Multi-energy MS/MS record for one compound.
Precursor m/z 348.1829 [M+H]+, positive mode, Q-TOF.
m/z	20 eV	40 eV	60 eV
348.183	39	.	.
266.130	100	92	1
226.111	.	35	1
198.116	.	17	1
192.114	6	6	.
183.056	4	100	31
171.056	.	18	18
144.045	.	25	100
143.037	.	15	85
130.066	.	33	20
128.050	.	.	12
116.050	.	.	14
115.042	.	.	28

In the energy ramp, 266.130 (C16H16N3O+) starts as the base peak and 144.045 (C9H6NO+) ends as it.
Annotated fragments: 266.130 C16H16N3O+, 198.116 C13H14N2+, 183.056 C11H7N2O+, 171.056 C10H7N2O+, 144.045 C9H6NO+, 130.066 C9H8N+, 128.050 C9H6N+, 116.050 C8H6N+. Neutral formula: C20H21N5O. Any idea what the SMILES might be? Cc1cnn(CC2CCCN2C(=O)c2cc3ccccc3n2CC#N)c1.
